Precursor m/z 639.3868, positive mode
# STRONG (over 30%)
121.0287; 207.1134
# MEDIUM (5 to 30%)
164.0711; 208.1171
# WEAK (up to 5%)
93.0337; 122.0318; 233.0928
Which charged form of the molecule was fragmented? [2M+H]+
Which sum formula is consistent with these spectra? C17H25N3O3
Structure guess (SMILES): CC(C)(C)CNC(=O)N1CCN(C(=O)c2cccc(O)c2)CC1
MS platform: Bruker timsTOF Pro 2
Which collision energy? 60 eV
CCS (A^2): 240.0
